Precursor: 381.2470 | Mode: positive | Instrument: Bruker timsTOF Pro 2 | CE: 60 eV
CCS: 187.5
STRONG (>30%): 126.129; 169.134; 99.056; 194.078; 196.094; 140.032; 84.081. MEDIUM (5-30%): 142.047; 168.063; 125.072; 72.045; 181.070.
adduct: [M+H]+
neutral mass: 380.2388
formula: C20H30F2N4O
precursor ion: C20H31F2N4O+
fragments: 196.094 C11H12F2N+, 194.078 C11H10F2N+, 169.134 C9H17N2O+, 126.129 C8H16N+, 99.056 C4H7N2O+
smiles: CC1CCN(CCNC(=O)NCC2CCN(c3ccc(F)c(F)c3)C2)CC1
name: 3-{[1-(3,4-difluorophenyl)pyrrolidin-3-yl]methyl}-1-[2-(4-methylpiperidin-1-yl)ethyl]urea
